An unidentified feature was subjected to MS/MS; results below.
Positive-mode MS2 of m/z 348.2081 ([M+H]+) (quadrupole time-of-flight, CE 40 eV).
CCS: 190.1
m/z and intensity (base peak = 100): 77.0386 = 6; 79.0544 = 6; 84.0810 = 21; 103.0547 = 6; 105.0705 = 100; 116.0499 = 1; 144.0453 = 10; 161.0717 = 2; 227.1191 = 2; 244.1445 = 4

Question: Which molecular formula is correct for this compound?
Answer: C22H25N3O
Question: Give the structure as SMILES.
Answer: CC(c1ccccc1)N1CCC(NC(=O)c2cccc(CC#N)c2)CC1
